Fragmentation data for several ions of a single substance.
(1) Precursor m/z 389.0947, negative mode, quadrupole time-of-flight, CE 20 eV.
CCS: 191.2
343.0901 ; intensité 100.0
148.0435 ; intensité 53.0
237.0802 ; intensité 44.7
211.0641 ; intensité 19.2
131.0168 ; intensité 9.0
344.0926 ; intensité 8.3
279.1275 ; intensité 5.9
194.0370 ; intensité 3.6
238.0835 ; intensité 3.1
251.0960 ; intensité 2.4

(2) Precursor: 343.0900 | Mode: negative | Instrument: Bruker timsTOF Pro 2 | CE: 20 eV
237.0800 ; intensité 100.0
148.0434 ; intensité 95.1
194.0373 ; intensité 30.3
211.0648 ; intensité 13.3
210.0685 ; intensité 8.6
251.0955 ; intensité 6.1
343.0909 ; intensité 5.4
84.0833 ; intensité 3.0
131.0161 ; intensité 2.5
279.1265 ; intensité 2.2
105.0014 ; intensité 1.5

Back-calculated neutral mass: 344.0965 from 389.0947 as [M+HCOO]-, 344.0973 from 343.0900 as [M-H]-.
formula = C15H21ClN2O3S
fragments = from the [M+HCOO]- precursor, 343.0901 C15H20ClN2O3S-; 279.1275 C15H20ClN2O-; 211.0641 C10H12ClN2O-; 148.0435 C5H10NO2S-; 131.0168 C5H7O2S-
name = N-[3-(3-chlorophenyl)propyl]-3-methyl-1,1-dioxo-1lambda6-thiomorpholine-4-carboxamide
smiles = CC1CS(=O)(=O)CCN1C(=O)NCCCc1cccc(Cl)c1
